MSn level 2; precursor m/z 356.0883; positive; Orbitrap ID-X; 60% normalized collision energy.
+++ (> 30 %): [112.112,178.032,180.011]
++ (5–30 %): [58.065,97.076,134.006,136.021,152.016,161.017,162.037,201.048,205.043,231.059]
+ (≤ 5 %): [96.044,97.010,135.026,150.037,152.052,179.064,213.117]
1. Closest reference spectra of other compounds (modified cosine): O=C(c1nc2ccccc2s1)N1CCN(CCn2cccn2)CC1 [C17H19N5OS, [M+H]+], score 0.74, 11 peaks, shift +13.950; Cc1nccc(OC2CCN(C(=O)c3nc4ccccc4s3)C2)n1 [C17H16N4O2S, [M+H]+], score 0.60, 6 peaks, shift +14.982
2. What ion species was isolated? [M+H-H2O]+
3. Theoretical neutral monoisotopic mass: 373.0919
4. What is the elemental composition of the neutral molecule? C18H19N3O2S2
5. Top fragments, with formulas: 231.059 C12H11N2OS+; 178.032 C9H8NOS+; 152.016 C7H6NOS+
6. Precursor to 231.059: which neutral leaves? C6H7NS
7. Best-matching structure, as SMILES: O=C(c1nc2ccccc2s1)N1CCN(CC(O)c2cccs2)CC1
